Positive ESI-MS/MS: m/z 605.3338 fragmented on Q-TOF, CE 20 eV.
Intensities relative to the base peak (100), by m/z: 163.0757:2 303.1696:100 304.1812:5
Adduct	[2M+H]+
Neutral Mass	302.1630
Formula	C17H22N2O3
Groups	amide; lactam; methoxy; benzene ring; pyrrolidine
Smiles	COc1c(C)cc(C(=O)N2C3CCC2CC(=O)NC3)cc1C
